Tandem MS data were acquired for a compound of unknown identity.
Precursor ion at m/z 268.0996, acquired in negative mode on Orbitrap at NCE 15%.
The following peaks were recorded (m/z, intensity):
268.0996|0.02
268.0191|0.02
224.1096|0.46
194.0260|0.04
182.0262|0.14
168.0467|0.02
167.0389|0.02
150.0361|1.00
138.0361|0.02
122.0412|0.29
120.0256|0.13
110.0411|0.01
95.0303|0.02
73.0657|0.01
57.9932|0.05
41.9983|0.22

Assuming [M-H]-, subtracting the adduct gives 268.0996 + 1.0073 = 269.1069 Da for the neutral.
9 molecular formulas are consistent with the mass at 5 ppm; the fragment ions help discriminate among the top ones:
C13H16FNO4 +2.0 ppm, 100%
C7H20N5O2PS -2.4 ppm, 31%
C11H18F3NOS +2.8 ppm, 18%
C14H12FN5 -3.0 ppm, 19%
C9H21ClN3O2P +3.3 ppm, 39%
m/z 150.0361 unexplained by C9H21ClN3O2P; explained by C13H16FNO4 as C8H5FNO-.
The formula C13H16FNO4 best accounts for the observed fragments, at +2.0 ppm and RDBE 6.
Subformula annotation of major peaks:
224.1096 C12H15FNO2-, loss of carbon dioxide (CO2)
182.0262 C8H5FNO3-, loss of C5H10O
150.0361 C8H5FNO-, loss of C5H10O3
122.0412 C7H5FN-, loss of C6H10O4
41.9983 CNO-, loss of C12H15FO3; cyanate
Portions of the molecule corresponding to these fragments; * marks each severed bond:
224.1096 *C(NC(=O)OC(C)(C)C)c1cccc(F)c1
122.0412 *NC(*)c1cccc(F)c1
Best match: boc-(r)-2-amino-2-(3-fluorophenyl)acetic acid (C13H16FNO4), SMILES CC(C)(C)OC(=O)NC(C(=O)O)c1cccc(F)c1
